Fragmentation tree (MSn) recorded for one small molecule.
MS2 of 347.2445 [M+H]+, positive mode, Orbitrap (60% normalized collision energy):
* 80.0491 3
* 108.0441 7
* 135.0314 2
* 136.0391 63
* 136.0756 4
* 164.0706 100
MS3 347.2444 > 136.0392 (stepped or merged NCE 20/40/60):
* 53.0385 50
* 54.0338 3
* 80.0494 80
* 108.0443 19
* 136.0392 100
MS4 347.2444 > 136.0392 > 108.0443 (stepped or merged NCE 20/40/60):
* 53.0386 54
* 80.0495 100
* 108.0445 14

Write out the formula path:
C19H31N4O2+ -(C12H25N3)-> C7H6NO2+ -(CO)-> C6H6NO+
Elemental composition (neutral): C19H30N4O2. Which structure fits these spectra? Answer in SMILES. CCOc1cc(C(=O)N2CCC(N3CCN(C)CC3)CC2)ccc1N.
